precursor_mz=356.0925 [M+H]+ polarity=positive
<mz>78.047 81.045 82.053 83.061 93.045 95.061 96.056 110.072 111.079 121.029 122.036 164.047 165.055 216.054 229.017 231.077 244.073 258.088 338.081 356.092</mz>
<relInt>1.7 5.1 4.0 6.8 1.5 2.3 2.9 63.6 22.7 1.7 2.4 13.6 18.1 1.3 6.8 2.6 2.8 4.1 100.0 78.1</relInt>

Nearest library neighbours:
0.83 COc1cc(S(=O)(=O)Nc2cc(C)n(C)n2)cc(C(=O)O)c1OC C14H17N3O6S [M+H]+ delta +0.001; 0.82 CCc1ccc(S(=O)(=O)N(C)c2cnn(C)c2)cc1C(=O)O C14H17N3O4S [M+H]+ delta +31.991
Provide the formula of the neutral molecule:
C14H17N3O6S
Which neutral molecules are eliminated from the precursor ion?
H2O (water) to 338.081
Which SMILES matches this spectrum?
n1c(N(C)S(=O)(=O)c2cc(OC)c(OC)c(C(=O)O)c2)ccn1C
Which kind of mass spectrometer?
Bruker timsTOF Pro 2
Which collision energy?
stepped 20/40/60 eV
